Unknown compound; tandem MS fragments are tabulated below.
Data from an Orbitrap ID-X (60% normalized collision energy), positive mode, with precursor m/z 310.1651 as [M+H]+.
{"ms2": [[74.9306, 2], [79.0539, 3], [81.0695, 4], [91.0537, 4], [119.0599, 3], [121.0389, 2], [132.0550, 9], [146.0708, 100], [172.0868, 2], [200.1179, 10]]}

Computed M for [M+H]+: 310.1651 - 1.0073 = 309.1578
Candidates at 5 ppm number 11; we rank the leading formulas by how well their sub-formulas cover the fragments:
C17H19N5O -3.7 ppm, 98%
C16H23NO5 +0.6 ppm, 17%
C9H21ClFN9 -4.6 ppm, 14%
C10H24N5O4P +4.0 ppm, 12%
C12H19F4N5 +0.5 ppm, 8%
Checked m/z 146.0708 again - fits C8H8N3+ under C17H19N5O, nothing fits under C16H23NO5.
Formula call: C17H19N5O | -3.7 ppm | RDBE 11
Taking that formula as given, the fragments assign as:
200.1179 C12H14N3+, loss of C5H6N2O
146.0708 C8H8N3+, loss of C9H12N2O
132.0550 C7H6N3+, loss of C10H14N2O
119.0599 C7H7N2+, loss of C10H13N3O
81.0695 C6H9+, loss of C11H11N5O
Observed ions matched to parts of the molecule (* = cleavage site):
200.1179 *CC1CCCN(c2ccc(C#N)cn2)C1
Final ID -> Cc1cnc(OCC2CCCN(c3ccc(C#N)cn3)C2)nc1 | C17H19N5O
